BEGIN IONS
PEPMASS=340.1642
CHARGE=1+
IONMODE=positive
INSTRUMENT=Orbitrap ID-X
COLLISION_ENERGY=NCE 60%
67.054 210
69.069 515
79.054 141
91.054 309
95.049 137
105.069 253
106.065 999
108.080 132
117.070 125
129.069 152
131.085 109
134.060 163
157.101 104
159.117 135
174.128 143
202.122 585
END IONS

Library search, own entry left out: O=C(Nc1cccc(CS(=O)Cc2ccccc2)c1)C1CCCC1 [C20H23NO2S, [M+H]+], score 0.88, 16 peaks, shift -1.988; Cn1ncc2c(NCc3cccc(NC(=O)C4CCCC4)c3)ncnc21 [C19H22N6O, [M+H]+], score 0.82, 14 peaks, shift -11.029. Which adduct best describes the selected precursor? [M+H]+. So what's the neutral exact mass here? 339.1583. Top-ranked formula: C19H21N3O3. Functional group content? carboxylic acid; amide; benzene ring; pyridine. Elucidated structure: O=C(O)c1cccc(NCc2cccc(NC(=O)C3CCCC3)c2)n1.
